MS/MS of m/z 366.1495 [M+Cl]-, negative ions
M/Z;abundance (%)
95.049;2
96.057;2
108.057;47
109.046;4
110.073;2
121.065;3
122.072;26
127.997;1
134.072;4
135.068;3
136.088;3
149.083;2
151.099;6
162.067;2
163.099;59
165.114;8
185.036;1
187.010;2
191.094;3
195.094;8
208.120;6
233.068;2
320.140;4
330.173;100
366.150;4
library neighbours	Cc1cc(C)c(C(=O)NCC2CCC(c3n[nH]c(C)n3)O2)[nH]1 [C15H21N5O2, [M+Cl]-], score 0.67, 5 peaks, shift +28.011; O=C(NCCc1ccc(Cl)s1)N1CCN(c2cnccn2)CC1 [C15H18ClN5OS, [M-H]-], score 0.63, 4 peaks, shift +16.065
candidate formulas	C12H22F5N5 (+1.7 ppm), C17H22FN5O (-2.2 ppm), C16H29NO4S (-4.9 ppm); 14 CHNOPSFCl formulas within 5 ppm
formula	C17H22FN5O
fragments	330.173 C17H21FN5O-, 208.120 C9H14N5O-, 195.094 C10H12FN2O-, 165.114 C8H13N4-, 163.099 C8H11N4-, 151.099 C7H11N4-, 122.072 C6H8N3-, 108.057 C5H6N3-
smiles	Cc1nc(C2CCN(CC(=O)NCc3ccc(C)c(F)c3)C2)n[nH]1
instrument	Orbitrap ID-X, MSn scans merged into one pseudo-MS2
collision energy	NCE 15/20/40/60 merged
